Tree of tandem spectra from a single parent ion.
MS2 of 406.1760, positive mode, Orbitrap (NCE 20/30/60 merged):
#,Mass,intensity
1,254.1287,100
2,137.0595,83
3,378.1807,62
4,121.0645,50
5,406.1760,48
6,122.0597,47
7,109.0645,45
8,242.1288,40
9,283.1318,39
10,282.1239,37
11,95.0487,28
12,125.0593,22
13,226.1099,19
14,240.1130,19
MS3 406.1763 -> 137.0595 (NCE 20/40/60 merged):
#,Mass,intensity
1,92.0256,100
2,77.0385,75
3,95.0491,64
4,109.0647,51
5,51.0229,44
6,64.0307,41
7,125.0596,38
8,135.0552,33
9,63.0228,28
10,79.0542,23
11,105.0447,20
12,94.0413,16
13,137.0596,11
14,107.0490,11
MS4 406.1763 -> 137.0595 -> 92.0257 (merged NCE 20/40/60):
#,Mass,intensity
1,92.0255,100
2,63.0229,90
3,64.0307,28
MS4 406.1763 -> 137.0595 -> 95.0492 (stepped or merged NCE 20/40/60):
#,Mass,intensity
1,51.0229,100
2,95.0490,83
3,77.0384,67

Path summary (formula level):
C23H24N3O4+ -(C15H15N3O2)-> C8H9O2+ -(C2H5O)-> C6H4O+
C23H24N3O4+ -(C15H15N3O2)-> C8H9O2+ -(C2H2O)-> C6H7O+
Q: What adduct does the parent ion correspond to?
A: [M+H]+
Q: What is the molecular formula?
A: C23H23N3O4
Q: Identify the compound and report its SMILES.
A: c1cc(-n2c(C)c(C)c(C#N)c2NC(=O)COc2ccc(OC)cc2)ccc1OC
